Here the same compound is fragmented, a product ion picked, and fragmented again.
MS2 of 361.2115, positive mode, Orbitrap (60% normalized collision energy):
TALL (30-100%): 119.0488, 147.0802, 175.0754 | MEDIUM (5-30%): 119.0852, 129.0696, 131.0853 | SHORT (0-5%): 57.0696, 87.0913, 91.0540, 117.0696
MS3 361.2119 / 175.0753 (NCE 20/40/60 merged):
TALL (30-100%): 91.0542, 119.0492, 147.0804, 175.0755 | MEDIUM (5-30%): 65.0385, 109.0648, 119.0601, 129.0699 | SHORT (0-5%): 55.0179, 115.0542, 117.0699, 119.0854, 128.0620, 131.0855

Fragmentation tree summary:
C20H29N2O4+, minus C9H18N2O2 gives C11H11O2+
Question: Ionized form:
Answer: [M+H]+
Question: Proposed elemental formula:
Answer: C20H28N2O4
Question: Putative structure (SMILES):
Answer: Cc1ccc(C(=O)CCC(=O)N2CCN(C(=O)OC(C)(C)C)CC2)cc1
